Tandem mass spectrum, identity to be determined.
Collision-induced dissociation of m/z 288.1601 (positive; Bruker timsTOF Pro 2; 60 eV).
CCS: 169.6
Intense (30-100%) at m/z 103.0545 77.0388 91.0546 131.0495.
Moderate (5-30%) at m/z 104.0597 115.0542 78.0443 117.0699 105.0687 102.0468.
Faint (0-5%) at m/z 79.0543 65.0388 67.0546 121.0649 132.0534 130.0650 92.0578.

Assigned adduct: [M+H]+. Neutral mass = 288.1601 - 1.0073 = 287.1528 Da.
16 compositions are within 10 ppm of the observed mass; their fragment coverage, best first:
C17H21NO3 +2.4 ppm, 89%
C15H18FN5 -6.3 ppm, 76%
C11H22N5O2P +6.0 ppm, 74%
C10H18FN7O2 +7.7 ppm, 74%
Going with C17H21NO3 here - most fragments fit it, +2.4 ppm off, RDBE 8.
Taking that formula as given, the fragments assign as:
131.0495 C9H7O+, loss of C8H15NO2
117.0699 C9H9+, loss of C8H13NO3
115.0542 C9H7+, loss of C8H15NO3
105.0687 C8H9+, loss of C9H13NO3
103.0545 C8H7+, loss of C9H15NO3
91.0546 C7H7+, loss of C10H15NO3; benzyl/tropylium
77.0388 C6H5+, loss of C11H17NO3; phenyl
Note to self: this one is COC(=O)c1ccc(CCNC(=O)CC2C=CCC2)cc1, C17H21NO3.
